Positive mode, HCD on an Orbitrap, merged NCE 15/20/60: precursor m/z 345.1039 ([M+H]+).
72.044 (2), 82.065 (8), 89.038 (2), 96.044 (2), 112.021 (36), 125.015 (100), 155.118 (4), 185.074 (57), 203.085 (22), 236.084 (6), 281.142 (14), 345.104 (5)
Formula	C15H21ClN2O3S
Precursor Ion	C15H22ClN2O3S+
Fragments	203.085 C8H15N2O2S+; 185.074 C8H13N2OS+; 125.015 C7H6Cl+; 112.021 C5H6NS+; 82.065 C5H8N+
Class	Organoheterocyclic compounds > Piperidines > Piperidinecarboxylic acids and derivatives
Smiles	CN(C)C(=O)C1CCN(S(=O)(=O)Cc2ccc(Cl)cc2)CC1
